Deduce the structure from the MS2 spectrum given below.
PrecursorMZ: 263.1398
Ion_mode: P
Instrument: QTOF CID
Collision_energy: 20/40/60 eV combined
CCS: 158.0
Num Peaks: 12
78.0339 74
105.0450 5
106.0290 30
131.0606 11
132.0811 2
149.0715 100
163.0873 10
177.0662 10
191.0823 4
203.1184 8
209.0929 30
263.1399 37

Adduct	[M+H]+
Formula	C14H18N2O3
Smiles	COC(=O)C(C)N(C(=O)c1ccccn1)C1CCC1
Name	methyl 2-[N-cyclobutyl-1-(pyridin-2-yl)formamido]propanoate
